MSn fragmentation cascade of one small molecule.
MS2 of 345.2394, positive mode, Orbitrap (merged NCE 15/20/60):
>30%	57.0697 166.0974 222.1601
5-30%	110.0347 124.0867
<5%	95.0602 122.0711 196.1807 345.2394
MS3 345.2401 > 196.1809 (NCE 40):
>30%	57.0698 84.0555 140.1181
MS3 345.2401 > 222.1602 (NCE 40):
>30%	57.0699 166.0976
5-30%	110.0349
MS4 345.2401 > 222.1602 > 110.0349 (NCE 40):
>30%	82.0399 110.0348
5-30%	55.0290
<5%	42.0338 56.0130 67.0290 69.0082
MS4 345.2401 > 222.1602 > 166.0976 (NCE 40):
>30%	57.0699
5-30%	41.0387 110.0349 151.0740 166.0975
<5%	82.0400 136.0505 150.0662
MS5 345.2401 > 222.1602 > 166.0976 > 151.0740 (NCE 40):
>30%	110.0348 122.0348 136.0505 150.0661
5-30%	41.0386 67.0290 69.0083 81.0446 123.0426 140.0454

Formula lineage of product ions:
C18H29N6O+ -(C7H7N3O)-> C11H22N3+
C18H29N6O+ -(C6H9N3)-> C12H20N3O+ -(C4H8)-> C8H12N3O+ -(CH3)-> C7H9N3O+
Adduct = [M+H]+
Formula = C18H28N6O
Smiles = Cc1nccc(CNC(=O)Nc2cc(C(C)(C)C)nn2C(C)(C)C)n1
